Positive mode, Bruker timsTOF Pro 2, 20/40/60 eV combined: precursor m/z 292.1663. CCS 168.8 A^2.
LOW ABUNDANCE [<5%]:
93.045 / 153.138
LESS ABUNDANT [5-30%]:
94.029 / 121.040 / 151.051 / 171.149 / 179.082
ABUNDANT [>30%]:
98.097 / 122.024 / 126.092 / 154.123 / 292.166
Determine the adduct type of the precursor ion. [M+H]+. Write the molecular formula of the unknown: C15H21N3O3. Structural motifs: amide; lactam; phenol; pyridine. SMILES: O=C(NCCCN1CCCCCC1=O)c1cccnc1O.
